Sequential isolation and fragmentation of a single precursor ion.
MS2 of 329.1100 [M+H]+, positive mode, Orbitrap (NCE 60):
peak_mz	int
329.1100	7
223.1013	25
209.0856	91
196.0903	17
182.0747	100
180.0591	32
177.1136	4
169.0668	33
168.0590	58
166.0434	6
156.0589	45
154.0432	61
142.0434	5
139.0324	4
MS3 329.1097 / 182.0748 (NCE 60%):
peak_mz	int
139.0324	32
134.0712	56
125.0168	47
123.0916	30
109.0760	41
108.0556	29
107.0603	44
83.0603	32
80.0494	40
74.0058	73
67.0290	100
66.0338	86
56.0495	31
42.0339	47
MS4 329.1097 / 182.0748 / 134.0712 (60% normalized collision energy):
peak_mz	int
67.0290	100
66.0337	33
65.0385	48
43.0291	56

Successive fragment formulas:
C13H21N4O2S2+, minus C5H9NO2S gives C8H12N3S+, minus CH4S gives C7H8N3+
{"formula": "C13H20N4O2S2", "smiles": "CSc1nc(C)cc(N2CCN(S(=O)(=O)C3CC3)CC2)n1"}
